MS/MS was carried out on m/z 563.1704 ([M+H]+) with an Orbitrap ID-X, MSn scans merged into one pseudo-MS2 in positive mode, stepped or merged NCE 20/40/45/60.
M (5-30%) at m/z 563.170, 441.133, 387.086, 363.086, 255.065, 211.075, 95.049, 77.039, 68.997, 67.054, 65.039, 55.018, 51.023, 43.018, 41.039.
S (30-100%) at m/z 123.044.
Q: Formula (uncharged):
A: C34H26O8
Q: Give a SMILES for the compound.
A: CC1=CC2c3c(O)cc(-c4cc5ccc(O)cc5o4)cc3OC3(c4ccc(O)cc4O)Oc4cc(O)ccc4C(C1)C23
Q: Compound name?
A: Albanol A
